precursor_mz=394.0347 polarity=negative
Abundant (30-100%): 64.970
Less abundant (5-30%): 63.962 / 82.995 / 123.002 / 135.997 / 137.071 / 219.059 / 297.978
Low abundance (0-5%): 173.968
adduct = [M-H]-
formula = C16H17N3O3S3
fragments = 219.059 C11H11N2OS-; 137.071 C7H9N2O-; 123.002 C5H3N2S-; 64.970 HO2S-; 63.962 O2S-
name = 4-(5-CYCLOPENTYL-1,2,4-OXADIAZOL-3-YL)-N-[(THIOPHEN-2-YL)METHYL]THIOPHENE-2-SULFONAMIDE
smiles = O=S(=O)(NCc1cccs1)c1cc(-c2noc(C3CCCC3)n2)cs1
instrument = Orbitrap ID-X
collision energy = 45% (normalized)
